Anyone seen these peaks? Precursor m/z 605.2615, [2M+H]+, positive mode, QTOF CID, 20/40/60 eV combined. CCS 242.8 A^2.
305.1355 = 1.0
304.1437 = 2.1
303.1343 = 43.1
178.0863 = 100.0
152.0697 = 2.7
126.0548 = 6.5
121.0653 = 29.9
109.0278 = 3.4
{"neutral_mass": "302.1267", "formula": "C16H18N2O4", "precursor_ion": "C32H37N4O8+", "fragments": "303.1343 C16H19N2O4+, 178.0863 C10H12NO2+, 121.0653 C8H9O+", "rdbe": "9", "groups": "amide; benzene ring; furan", "smiles": "Cc1ccc(C(=O)NC(C)c2ccc(OCC(N)=O)cc2)o1", "name": "N-{1-[4-(carbamoylmethoxy)phenyl]ethyl}-5-methylfuran-2-carboxamide"}
